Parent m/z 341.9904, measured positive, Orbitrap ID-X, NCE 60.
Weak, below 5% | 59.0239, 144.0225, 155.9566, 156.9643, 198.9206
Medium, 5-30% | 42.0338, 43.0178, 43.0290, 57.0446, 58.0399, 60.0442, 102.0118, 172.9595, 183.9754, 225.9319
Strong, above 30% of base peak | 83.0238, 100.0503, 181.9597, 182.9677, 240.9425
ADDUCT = [M+H]+
NEUTRAL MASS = 340.9834
PRECURSOR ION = C12H13BrN3O2S+
FRAGMENTS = 181.9597 C7H5BrN+, 100.0503 C3H6N3O+, 83.0238 C3H3N2O+
FORMULA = C12H12BrN3O2S
RDBE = 8
GROUPS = amide; thioether; benzene ring; aryl bromide
SMILES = c1(C2SC(NC(C)=O)=NN2C(C)=O)ccc(Br)cc1
